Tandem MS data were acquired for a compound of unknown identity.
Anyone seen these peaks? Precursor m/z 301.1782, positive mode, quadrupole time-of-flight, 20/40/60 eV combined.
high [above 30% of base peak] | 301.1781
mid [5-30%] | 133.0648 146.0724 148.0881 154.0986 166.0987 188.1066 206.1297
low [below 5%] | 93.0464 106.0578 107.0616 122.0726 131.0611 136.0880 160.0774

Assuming [M+H]+, subtracting the adduct gives 301.1782 - 1.0073 = 300.1709 Da for the neutral.
21 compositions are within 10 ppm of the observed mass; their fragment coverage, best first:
C15H20N6O +3.5 ppm, 98%
C12H21FN6O2 -0.3 ppm, 82%
C12H24N6OS -7.7 ppm, 81%
C15H20N6O explains the most fragment signal, so it is taken as the formula (+3.5 ppm, 9 rings plus double bonds).
Observed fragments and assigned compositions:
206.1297 C11H16N3O+, loss of C4H5N3
166.0987 C8H12N3O+, loss of C7H9N3
154.0986 C7H12N3O+, loss of C8H9N3
148.0881 C8H10N3+, loss of C7H11N3O
146.0724 C8H8N3+, loss of C7H13N3O
131.0611 C8H7N2+, loss of C7H14N4O
93.0464 C5H5N2+, loss of C10H16N4O
Fragmentation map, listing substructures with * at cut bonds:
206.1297 *C1CCCN1c1cc(C)nc(COC)n1
166.0987 *CN(*)c1cc(C)nc(COC)n1
154.0986 *N(*)c1cc(C)nc(COC)n1
146.0724 *c1ccc(C2CCCN2*)nn1
Identity: 6-{1-[2-(methoxymethyl)-6-methylpyrimidin-4-yl]pyrrolidin-2-yl}pyridazin-3-amine, C15H20N6O, structure C1CC(c2ccc(N)nn2)N(c2cc(C)nc(COC)n2)C1.
